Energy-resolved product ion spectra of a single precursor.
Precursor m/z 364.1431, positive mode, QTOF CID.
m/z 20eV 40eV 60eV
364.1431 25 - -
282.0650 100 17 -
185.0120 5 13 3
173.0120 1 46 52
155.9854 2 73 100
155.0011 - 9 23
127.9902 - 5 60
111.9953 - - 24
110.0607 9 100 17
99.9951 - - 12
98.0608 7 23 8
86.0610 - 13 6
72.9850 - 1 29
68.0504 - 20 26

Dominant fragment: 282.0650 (C12H13ClN3O3+) at low energy, 155.9854 (C6H3ClNO2+) at high energy.
{"adduct": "[M+H]+", "fragments": "282.0650 C12H13ClN3O3+; 185.0120 C7H6ClN2O2+; 173.0120 C6H6ClN2O2+; 155.9854 C6H3ClNO2+; 155.0011 C6H4ClN2O+; 127.9902 C5H3ClNO+; 111.9953 C5H3ClN+; 110.0607 C6H8NO+", "formula": "C18H22ClN3O3", "smiles": "Cc1noc(C)c1CNC(=O)c1cnc(OC2CCCCC2)c(Cl)c1"}
